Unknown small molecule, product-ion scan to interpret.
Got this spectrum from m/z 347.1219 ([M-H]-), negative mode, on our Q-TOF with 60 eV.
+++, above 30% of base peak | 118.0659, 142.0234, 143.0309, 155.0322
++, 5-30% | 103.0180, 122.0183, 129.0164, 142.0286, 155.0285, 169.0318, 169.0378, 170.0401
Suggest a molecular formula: C18H18F2N2O3. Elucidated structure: c1cccc(CC(CO)NC(=O)NC2COc3cc(F)cc(F)c32)c1. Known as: 3-(4,6-difluoro-2,3-dihydro-1-benzofuran-3-yl)-1-[(2S)-1-hydroxy-3-phenylpropan-2-yl]urea.
